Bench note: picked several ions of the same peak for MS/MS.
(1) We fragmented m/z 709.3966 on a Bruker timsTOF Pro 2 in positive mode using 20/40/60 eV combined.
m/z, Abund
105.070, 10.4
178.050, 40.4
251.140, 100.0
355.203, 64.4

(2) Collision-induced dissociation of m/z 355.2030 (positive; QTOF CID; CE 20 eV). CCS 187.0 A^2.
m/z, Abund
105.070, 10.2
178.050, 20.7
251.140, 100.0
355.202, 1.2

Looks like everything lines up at 354.1947 from 709.3966 as [2M+H]+, 354.1957 from 355.2030 as [M+H]+ neutral.
{"formula": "C21H26N2O3", "fragments": "from the [2M+H]+ precursor, 355.203 C21H27N2O3+; 251.140 C13H19N2O3+; 178.050 C9H8NO3+; 105.070 C8H9+", "smiles": "C(CC)CN(C(=O)c1cc(C(N)=O)ccc1OC)C(C)c1ccccc1"}
